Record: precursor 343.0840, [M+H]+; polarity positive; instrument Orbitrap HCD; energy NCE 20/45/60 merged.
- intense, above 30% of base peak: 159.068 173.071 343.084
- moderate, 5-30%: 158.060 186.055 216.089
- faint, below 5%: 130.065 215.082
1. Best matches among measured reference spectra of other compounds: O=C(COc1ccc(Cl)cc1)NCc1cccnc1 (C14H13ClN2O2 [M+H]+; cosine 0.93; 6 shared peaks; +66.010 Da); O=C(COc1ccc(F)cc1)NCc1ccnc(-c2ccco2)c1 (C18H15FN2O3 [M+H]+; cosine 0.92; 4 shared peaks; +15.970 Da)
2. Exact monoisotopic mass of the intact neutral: 342.0771
3. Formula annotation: C18H15ClN2O3
4. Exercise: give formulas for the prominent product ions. 216.089 C12H12N2O2+; 215.082 C12H11N2O2+; 186.055 C11H8NO2+; 173.071 C10H9N2O+; 158.060 C10H8NO+
5. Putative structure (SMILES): O=C(COc1ccc(Cl)cc1)NCc1cncc(-c2ccco2)c1
